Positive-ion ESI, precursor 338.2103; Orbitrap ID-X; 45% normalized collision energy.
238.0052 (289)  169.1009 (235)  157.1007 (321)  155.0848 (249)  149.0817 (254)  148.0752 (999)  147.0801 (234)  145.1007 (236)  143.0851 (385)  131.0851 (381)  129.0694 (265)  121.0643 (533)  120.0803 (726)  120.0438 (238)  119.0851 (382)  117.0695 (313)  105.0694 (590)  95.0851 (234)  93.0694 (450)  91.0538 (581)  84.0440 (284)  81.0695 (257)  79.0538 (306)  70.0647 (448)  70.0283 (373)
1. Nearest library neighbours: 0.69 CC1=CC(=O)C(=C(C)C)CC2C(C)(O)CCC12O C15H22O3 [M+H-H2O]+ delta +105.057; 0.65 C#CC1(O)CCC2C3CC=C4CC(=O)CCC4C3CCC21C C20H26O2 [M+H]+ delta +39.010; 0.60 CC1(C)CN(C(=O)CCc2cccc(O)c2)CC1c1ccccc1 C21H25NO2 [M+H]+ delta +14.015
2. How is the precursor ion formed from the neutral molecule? [M+H]+
3. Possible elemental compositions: C17H28ClN5 (-0.9 ppm), C16H32ClNO4 (+3.1 ppm), C22H27NO2 (-3.4 ppm); 13 CHNOPSFCl formulas within 5 ppm
4. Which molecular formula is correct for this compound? C22H27NO2
5. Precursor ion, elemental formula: C22H28NO2+
6. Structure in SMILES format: C#CC1(O)CCC2C3CCC4=Cc5oncc5CC4(C)C3CCC21C
7. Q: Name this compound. Danatrol
